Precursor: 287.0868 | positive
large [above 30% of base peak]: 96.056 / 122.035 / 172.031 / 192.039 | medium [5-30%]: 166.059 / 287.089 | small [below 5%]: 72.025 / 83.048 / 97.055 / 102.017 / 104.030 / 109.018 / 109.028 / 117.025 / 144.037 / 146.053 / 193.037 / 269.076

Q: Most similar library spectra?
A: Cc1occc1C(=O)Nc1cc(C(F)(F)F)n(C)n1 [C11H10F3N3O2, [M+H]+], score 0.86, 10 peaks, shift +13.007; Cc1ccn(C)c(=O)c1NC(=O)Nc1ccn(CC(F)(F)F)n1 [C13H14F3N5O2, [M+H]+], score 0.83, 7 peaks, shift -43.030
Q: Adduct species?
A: [M+H]+
Q: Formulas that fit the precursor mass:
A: C10H9F3N6O (+1.9 ppm), C23H10 (+4.5 ppm), C9H19FN2O3S2 (-9.1 ppm); 44 CHNOPSFCl formulas within 10 ppm
Q: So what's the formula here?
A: C10H9F3N6O
Q: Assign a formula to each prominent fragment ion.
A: 192.039 C6H5F3N3O+, 166.059 C5H7F3N3+, 146.053 C5H6F2N3+, 122.035 C5H4N3O+
Q: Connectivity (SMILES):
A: O=C(Nc1cccnn1)Nc1ccn(CC(F)(F)F)n1
Q: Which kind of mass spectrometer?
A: Bruker timsTOF Pro 2
Q: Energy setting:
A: stepped 20/40/60 eV
Q: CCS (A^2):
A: 154.8
